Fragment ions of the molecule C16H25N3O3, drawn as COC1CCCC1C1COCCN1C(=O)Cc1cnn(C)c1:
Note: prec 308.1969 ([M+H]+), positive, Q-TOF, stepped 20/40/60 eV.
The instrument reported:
mz 86.061 abund 0.393, mz 95.061 abund 0.463, mz 123.056 abund 0.129, mz 154.123 abund 0.278, mz 166.098 abund 0.091, mz 208.109 abund 0.272, mz 276.171 abund 1.000, mz 308.198 abund 0.041
CCS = 170.6
